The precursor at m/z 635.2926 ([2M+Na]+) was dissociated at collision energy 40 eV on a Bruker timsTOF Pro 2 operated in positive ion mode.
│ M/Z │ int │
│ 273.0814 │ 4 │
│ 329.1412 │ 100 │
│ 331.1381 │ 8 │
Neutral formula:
C15H22N4OS
Main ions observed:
329.1412 C15H22N4NaOS+
